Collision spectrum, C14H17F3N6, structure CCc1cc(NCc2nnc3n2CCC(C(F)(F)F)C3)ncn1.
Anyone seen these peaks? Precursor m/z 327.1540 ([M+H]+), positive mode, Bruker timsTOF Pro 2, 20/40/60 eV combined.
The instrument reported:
136.088:100[C7H10N3+] 327.155:99[C14H18F3N6+] 192.075:20[C7H9F3N3+] 204.075:12[C8H9F3N3+] 121.064:10 94.053:5 109.077:4[C6H9N2+] 124.088:3[C6H10N3+] 130.047:2
CCS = 179.5
